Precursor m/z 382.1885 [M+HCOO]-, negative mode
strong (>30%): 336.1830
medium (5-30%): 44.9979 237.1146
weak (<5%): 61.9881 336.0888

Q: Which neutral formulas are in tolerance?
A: C19H23N5O (+0.1 ppm), C15H28FNO6 (+0.7 ppm), C19H31NS2 (+1.5 ppm); 12 CHNOPSFCl formulas within 5 ppm
Q: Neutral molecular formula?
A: C19H23N5O
Q: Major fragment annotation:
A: 336.1830 C19H22N5O-, 237.1146 C14H13N4-
Q: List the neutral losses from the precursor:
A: CH2O2 (formic acid from the adduct) to 336.1830
Q: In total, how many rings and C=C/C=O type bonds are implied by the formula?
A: 11
Q: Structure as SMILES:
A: CCCCNC(=O)Cc1c(C)nc2nc(-c3ccccc3)nn2c1C
Q: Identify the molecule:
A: N-BUTYL-2-{5,7-DIMETHYL-2-PHENYL-[1,2,4]TRIAZOLO[1,5-A]PYRIMIDIN-6-YL}ACETAMIDE
Q: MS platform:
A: Orbitrap ID-X
Q: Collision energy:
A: NCE 15%
